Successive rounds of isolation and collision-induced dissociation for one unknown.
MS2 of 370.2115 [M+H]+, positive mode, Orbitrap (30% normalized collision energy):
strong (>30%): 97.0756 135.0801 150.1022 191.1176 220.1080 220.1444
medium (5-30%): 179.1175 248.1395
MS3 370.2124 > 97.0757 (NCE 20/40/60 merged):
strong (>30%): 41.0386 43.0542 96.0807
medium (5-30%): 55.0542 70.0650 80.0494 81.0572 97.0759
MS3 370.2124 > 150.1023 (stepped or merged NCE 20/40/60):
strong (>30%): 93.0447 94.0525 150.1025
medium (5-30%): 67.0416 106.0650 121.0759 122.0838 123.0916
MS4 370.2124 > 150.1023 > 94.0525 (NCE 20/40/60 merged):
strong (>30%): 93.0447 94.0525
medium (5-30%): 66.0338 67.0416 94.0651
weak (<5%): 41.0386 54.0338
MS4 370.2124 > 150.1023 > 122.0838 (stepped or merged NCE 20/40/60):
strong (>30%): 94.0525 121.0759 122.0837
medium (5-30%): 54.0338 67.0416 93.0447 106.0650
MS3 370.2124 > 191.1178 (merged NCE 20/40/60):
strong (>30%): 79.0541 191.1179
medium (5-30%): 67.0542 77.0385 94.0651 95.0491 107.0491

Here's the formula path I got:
C21H28N3O3+ -(C16H19NO3)-> C5H9N2+
C21H28N3O3+ -(C13H16O3)-> C8H12N3+ -(C3H6N)-> C5H6N2+
C21H28N3O3+ -(C13H16O3)-> C8H12N3+ -(CH2N)-> C7H10N2+
C21H28N3O3+ -(C10H13NO2)-> C11H15N2O+
FORMULA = C21H27N3O3
SMILES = Cc1ccc(C)c(OCC(=O)N2CCC3CCC32c2nnc(C(C)C)o2)c1
